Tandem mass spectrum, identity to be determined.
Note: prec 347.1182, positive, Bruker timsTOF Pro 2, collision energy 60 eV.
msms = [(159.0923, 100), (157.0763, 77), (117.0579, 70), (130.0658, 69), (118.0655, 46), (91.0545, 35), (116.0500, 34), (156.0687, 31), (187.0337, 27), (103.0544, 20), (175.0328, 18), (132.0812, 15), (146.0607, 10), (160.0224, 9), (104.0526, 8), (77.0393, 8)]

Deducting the [M+H]+ adduct from the precursor gives 347.1182 - 1.0073 = 346.1109 Da.
My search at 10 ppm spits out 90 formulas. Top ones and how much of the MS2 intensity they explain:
C12H17F2N6O2P -2.7 ppm, 99%
C16H18N4O3S +2.8 ppm, 100%
C13H17ClF2N6O -3.2 ppm, 99%
C14H15FN8S -4.4 ppm, 98%
In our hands C16H18N4O3S and C12H17F2N6O2P covered the product ions equally; we went with C16H18N4O3S (+2.8 ppm, RDBE 10).
Sub-formulas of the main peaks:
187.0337 C10H7N2S+, loss of C6H12N2O3
175.0328 C9H7N2S+, loss of C7H12N2O3
159.0923 C10H11N2+, loss of C6H8N2O3S
157.0763 C10H9N2+, loss of C6H10N2O3S
91.0545 C7H7+, loss of C9H12N4O3S
77.0393 C6H5+, loss of C10H14N4O3S; phenyl
Substructure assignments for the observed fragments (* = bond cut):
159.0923 *c1nccn1-c1ccccc1C
157.0763 *c1nccn1-c1ccccc1C
91.0545 *c1ccccc1C
77.0393 *c1ccccc1*
The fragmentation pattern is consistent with n1ccn(-c2ccccc2C)c1S(=O)(=O)Cc1noc(C(C)C)n1, formula C16H18N4O3S.
